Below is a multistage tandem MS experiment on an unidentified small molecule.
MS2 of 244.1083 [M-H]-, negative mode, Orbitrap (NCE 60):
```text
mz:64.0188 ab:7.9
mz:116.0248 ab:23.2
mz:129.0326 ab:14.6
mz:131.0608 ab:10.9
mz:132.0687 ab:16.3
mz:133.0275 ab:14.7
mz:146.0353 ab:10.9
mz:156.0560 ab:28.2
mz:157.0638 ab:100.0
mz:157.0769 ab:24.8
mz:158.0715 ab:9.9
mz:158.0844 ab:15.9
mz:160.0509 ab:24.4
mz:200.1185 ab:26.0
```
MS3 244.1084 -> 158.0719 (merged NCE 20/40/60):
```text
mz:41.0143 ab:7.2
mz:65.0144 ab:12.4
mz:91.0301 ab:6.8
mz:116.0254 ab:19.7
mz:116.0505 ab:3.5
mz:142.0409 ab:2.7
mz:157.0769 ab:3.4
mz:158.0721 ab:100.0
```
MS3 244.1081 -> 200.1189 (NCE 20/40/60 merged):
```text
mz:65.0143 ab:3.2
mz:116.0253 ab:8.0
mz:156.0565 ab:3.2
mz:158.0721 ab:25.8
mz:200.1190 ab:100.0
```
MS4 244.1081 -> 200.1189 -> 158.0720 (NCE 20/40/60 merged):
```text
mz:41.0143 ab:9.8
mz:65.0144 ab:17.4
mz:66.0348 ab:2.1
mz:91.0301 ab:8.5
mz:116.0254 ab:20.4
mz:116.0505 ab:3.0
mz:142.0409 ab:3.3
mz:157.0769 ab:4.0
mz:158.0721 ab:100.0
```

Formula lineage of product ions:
C13H14N3O2- -(C4H6O2)-> C9H8N3-
C13H14N3O2- -(CO2)-> C12H14N3- -(C3H6)-> C9H8N3-
1. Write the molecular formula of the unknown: C13H15N3O2
2. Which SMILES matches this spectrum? CC(C)n1ncc2c(C(=O)O)cc(C3CC3)nc21
